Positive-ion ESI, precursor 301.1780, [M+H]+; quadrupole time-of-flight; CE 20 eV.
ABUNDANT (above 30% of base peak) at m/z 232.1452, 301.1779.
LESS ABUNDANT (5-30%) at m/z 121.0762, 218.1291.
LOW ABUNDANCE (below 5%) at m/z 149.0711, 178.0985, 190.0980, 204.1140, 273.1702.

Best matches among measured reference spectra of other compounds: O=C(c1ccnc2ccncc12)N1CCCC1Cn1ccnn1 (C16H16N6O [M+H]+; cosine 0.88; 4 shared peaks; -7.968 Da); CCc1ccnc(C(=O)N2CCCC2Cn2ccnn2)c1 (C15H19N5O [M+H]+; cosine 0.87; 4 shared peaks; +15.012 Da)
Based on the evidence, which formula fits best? C15H20N6O
Structural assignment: CN(C)c1ccnc(C(=O)N2CCCC2Cn2ccnn2)c1
